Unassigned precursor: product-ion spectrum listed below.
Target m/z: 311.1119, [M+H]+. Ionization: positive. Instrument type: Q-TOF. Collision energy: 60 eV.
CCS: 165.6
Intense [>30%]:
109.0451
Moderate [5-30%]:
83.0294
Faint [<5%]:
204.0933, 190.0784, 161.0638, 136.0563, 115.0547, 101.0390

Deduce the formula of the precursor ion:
C14H14F3N4O+
Fragment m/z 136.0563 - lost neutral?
C9H6FN3
What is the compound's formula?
C14H13F3N4O
How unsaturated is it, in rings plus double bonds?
9
Anyone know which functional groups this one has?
amide, benzene ring, aryl fluoride
Deduced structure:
O=C(C(F)F)N1CCn2c(Cc3ccccc3F)nnc2C1
